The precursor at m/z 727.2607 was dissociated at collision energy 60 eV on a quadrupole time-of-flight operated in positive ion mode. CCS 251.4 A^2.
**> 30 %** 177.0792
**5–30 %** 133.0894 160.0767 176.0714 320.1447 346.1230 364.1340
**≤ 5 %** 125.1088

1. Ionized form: [2M+H]+
2. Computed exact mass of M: 363.1253
3. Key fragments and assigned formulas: 176.0714 C10H10NO2+; 160.0767 C10H10NO+; 133.0894 C9H11N+; 125.1088 C7H13N2+
4. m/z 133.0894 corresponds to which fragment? C9H11N+
5. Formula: C17H21N3O4S
6. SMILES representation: CC(C)Cn1cnc(S(=O)(=O)N2CCCc3cc(C(=O)O)ccc32)c1
